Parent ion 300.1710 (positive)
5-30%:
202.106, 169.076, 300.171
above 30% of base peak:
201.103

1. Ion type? [M+H]+
2. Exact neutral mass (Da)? 299.1634
3. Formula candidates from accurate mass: C17H21N3O2 (+1.2 ppm), C14H22FN3O3 (-2.7 ppm), C16H26ClNO2 (-5.0 ppm); 22 CHNOPSFCl formulas within 10 ppm
4. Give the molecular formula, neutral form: C17H21N3O2
5. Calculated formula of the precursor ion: C17H22N3O2+
6. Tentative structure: COC1CC(C(=O)N2CCCC2)N(c2ccc(C#N)cc2)C1
7. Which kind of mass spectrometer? Bruker timsTOF Pro 2
8. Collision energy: 20 eV
9. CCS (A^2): 175.0
